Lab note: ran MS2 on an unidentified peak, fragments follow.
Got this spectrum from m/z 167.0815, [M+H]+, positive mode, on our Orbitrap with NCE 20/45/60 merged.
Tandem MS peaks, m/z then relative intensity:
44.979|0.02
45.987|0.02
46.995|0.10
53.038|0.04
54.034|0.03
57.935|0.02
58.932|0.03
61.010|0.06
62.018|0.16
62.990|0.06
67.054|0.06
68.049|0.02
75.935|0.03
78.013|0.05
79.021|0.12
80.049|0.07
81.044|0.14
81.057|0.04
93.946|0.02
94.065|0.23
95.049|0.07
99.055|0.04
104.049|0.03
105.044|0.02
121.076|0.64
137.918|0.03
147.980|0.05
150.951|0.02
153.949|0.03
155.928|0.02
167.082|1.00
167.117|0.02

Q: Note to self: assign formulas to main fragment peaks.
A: 121.076 C7H9N2+; 94.065 C6H8N+; 81.044 C4H5N2+; 80.049 C5H6N+; 67.054 C5H7+
Q: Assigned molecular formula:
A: C8H10N2O2
Q: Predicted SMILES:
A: C1c2cn[nH]c2CCC1C(=O)O
